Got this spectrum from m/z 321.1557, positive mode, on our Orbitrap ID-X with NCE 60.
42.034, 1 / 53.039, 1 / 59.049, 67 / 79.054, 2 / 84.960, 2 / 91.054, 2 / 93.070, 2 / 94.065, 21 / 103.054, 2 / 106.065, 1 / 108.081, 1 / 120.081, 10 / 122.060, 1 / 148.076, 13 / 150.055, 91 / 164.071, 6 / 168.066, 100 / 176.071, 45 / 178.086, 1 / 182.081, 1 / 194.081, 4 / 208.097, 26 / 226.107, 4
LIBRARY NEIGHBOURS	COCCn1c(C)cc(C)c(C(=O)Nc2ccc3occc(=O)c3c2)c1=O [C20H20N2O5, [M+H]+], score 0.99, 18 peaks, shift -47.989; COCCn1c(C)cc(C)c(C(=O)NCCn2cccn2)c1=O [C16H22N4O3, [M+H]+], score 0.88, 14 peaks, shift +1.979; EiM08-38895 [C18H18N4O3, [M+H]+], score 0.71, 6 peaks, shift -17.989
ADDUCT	[M+H]+
NEUTRAL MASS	320.1485
FORMULA	C15H20N4O4
RDBE	8
